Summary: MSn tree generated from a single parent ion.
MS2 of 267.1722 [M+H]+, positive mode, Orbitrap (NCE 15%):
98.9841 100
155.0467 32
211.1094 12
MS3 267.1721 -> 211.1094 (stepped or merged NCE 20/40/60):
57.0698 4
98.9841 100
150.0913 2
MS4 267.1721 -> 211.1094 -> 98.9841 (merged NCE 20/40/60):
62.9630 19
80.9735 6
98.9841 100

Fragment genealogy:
C12H28O4P+ -(C4H8)-> C8H20O4P+
{"formula": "C12H27O4P", "smiles": "CCCCOP(=O)(OCCCC)OCCCC", "name": "Tributyl phosphate"}
